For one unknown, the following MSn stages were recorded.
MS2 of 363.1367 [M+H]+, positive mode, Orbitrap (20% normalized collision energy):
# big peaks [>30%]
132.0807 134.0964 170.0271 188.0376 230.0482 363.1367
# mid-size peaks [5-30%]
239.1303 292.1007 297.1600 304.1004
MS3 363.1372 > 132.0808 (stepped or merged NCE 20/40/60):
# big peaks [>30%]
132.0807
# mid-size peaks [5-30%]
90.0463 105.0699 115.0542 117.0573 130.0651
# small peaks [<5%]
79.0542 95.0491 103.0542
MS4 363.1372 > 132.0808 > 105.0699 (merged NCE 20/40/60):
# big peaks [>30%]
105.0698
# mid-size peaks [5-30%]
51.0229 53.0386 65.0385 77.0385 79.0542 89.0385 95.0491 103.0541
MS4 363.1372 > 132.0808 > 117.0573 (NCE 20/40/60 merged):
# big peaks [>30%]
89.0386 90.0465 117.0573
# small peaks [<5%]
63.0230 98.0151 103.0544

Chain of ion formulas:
C18H23N2O4S+ -(C9H13NO4S)-> C9H10N+ -(CHN)-> C8H9+
C18H23N2O4S+ -(C9H13NO4S)-> C9H10N+ -(CH3)-> C8H7N+
formula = C18H22N2O4S
smiles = CC(=O)N1CC2(C1)C(C(=O)N1CCc3ccccc3C1)CCS2(=O)=O
